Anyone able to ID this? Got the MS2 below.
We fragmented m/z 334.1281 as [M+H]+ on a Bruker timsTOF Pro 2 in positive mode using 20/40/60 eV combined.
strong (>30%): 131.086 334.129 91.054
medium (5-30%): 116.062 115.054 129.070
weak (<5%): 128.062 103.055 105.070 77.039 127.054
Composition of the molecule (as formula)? C16H14F3N5. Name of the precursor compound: N-[(4-cyclopropylphenyl)methyl]-2-(trifluoromethyl)-9H-purin-6-amine. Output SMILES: FC(F)(F)c1nc(NCc2ccc(C3CC3)cc2)c2nc[nH]c2n1.
